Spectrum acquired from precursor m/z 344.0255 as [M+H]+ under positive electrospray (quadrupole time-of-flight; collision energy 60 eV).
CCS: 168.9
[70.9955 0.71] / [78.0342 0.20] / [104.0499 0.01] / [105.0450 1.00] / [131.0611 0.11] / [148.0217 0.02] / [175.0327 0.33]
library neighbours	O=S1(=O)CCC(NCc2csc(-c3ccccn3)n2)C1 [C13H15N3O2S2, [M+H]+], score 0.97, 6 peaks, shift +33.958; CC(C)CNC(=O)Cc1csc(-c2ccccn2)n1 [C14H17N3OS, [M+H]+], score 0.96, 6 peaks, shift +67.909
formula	C12H8F3N5S2
fragments	175.0327 C9H7N2S+, 78.0342 C5H4N+
rdbe	10
smiles	FC(F)(F)c1nnc(NCc2csc(-c3ccccn3)n2)s1
name	N-{[2-(pyridin-2-yl)-1,3-thiazol-4-yl]methyl}-5-(trifluoromethyl)-1,3,4-thiadiazol-2-amine
